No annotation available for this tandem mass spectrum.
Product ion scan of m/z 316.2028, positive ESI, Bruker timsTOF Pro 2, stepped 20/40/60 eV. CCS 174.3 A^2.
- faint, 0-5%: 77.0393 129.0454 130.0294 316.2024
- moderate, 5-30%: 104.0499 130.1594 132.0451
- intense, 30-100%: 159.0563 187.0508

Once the [M+H]+ adduct is accounted for, M = 316.2028 - 1.0073 = 315.1955 Da.
Neutral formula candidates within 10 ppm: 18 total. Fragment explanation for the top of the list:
C10H27ClFN7O +1.8 ppm, 58%
C9H27FN7O2P +2.3 ppm, 81%
C18H25N3O2 +2.7 ppm, 100%
C8H23F2N9O2 +4.0 ppm, 28%
C13H26ClN7 +5.4 ppm, 95%
Given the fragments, C18H25N3O2 is the most plausible formula (+2.7 ppm; RDBE 8).
Fragment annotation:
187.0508 C10H7N2O2+, loss of C8H19N
159.0563 C9H7N2O+, loss of C9H19NO
130.1594 C8H20N+, loss of C10H6N2O2
Proposed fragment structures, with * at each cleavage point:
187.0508 *C(=O)Cn1ncc2ccccc2c1=O
159.0563 *Cn1ncc2ccccc2c1=O
130.1594 *N(CC(C)C)CC(C)C
Correct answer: CC(C)CN(CC(C)C)C(=O)Cn1ncc2ccccc2c1=O with formula C18H25N3O2
